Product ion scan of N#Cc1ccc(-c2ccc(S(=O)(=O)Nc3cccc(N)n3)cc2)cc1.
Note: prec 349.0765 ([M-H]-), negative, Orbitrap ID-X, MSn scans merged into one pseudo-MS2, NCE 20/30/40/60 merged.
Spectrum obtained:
(91.030,100) "C5H3N2-"; (349.074,77) "C18H13N4O2S-"; (50.003,40); (193.077,38); (243.092,34); (40.019,20); (285.113,14); (257.038,8) "C13H9N2O2S-"; (194.061,4); (108.056,3) "C5H6N3-"; (216.081,3)
